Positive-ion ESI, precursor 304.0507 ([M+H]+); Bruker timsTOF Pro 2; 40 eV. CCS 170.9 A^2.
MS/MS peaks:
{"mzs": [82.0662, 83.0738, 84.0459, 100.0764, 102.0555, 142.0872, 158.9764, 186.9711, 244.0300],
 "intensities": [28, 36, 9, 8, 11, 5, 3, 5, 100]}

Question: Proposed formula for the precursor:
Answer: C13H16Cl2NO3+
Question: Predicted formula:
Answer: C13H15Cl2NO3
Question: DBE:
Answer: 6
Question: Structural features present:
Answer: carboxylic acid, tertiary amine, benzene ring, pyrrolidine, aryl chloride
Question: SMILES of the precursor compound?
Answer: O=C(O)CCN1CCC(Oc2ccc(Cl)c(Cl)c2)C1
